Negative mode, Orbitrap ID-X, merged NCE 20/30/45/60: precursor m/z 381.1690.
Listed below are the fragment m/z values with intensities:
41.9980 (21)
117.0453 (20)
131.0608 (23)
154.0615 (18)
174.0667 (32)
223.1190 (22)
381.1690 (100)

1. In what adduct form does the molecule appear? [M-H]-
2. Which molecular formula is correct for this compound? C19H22N6O3
3. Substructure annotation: amide; benzene ring; pyrrolidine; imidazole; pyrimidine
4. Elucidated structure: Cn1c(N2CCC(NC(=O)Cn3cnc4ccccc43)C2)cc(=O)n(C)c1=O
